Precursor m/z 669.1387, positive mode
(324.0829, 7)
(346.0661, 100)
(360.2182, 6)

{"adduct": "[2M+Na]+", "formula": "C14H17N3O2S2", "instrument": "Bruker timsTOF Pro 2", "collision_energy": "stepped 20/40 eV"}
